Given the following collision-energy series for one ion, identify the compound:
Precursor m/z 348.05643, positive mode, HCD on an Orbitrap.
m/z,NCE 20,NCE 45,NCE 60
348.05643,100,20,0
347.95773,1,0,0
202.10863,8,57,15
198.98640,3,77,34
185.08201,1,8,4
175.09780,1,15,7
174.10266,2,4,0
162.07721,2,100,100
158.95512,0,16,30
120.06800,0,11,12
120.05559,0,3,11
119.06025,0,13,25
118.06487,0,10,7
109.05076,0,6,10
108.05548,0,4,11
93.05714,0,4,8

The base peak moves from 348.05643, C13H15BrN7+, at the lowest energy to 162.07721, C7H8N5+, at the highest.
Q: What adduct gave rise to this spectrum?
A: [M+H]+
Q: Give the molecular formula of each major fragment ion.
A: 202.10863 C10H12N5+, 198.98640 C7H8BrN2+, 162.07721 C7H8N5+, 158.95512 C4H4BrN2+, 120.06800 C7H8N2+, 119.06025 C7H7N2+
Q: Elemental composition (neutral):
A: C13H14BrN7
Q: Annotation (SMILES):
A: Cc1cc(N2CC(Cn3cc(Br)cn3)C2)n2ncnc2n1
